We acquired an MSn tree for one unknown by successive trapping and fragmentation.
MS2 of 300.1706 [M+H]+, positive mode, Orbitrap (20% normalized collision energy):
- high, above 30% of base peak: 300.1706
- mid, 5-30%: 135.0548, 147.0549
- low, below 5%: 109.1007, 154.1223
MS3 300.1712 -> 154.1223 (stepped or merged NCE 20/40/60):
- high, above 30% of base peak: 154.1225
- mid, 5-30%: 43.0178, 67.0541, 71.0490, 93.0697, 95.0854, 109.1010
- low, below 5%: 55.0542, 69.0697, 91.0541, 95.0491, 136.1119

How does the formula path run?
C17H22N3O2+ -(C8H6N2O)-> C9H16NO+
{"formula": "C17H21N3O2", "smiles": "CC1(C(=O)NCc2ccc3oc(N)nc3c2)CC2CCC1C2", "name": "N-[(2-amino-1,3-benzoxazol-5-yl)methyl]-2-methylbicyclo[2.2.1]heptane-2-carboxamide"}
